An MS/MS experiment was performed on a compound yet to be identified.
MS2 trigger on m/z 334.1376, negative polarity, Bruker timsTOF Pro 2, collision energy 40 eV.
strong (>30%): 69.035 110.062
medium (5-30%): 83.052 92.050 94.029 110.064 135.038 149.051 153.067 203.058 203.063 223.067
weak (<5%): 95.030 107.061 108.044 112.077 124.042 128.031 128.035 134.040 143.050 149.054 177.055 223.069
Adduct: [M-H]-
Formula: C17H19F2N3O2
Groups: amide, aniline nitrogen, benzene ring, pyrrolidine, aryl fluoride
Smiles: Cc1noc(C)c1CC(=O)NC1CCN(c2ccc(F)cc2F)C1
Name: N-[1-(2,4-difluorophenyl)pyrrolidin-3-yl]-2-(3,5-dimethyl-1,2-oxazol-4-yl)acetamide
